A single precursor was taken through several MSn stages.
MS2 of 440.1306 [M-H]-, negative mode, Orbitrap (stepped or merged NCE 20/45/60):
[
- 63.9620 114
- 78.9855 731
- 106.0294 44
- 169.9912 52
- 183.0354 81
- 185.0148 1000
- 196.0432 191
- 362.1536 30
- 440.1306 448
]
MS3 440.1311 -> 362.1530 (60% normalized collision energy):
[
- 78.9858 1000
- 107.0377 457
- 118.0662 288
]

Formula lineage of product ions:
C19H26N3O5S2- -(CH2O2S)-> C18H24N3O3S-
1. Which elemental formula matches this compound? C19H27N3O5S2
2. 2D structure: CN(CCOc1ccc(NS(C)(=O)=O)cc1)CCc1ccc(NS(C)(=O)=O)cc1
3. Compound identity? Dofetilide
